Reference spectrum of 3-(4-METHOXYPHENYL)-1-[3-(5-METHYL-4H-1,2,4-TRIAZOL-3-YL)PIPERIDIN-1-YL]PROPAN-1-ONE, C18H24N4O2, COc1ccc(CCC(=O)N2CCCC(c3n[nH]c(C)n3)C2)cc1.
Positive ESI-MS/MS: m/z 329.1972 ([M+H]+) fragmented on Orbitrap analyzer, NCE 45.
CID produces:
Strong [30-100%] | 167.129 [C8H15N4+]
Medium [5-30%] | 121.065 [C8H9O+],138.102 [C7H12N3+]
Weak [0-5%] | 136.087 [C7H10N3+],165.114 [C8H13N4+]
